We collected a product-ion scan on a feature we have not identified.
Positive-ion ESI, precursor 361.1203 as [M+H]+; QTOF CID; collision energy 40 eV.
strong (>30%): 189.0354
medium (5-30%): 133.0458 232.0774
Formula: C18H17FN2O5. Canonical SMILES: COC(=O)CC1C(=O)NCCN1C(=O)c1ccc(-c2ccc(F)cc2)o1.
